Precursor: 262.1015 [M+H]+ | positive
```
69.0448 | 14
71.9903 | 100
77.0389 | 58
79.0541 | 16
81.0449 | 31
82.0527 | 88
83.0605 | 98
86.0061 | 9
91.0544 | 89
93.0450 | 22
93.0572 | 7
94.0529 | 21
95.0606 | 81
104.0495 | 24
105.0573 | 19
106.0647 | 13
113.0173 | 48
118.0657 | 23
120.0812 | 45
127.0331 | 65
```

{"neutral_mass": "261.0936", "candidate_formulas": "C9H18ClF2NO3 (-0.4 ppm), C13H15N3OS (+2.5 ppm), C10H13F2N3O3 (+6.6 ppm), C15H13F2NO (-8.8 ppm); 24 CHNOPSFCl formulas within 10 ppm", "formula": "C13H15N3OS", "rdbe": "8", "smiles": "CN(C(=O)CSc1nccn1C)c1ccccc1", "name": "N-methyl-2-[(1-methyl-1H-imidazol-2-yl)sulfanyl]-N-phenylacetamide", "instrument": "Bruker timsTOF Pro 2", "collision_energy": "60 eV", "ccs": "156.1"}
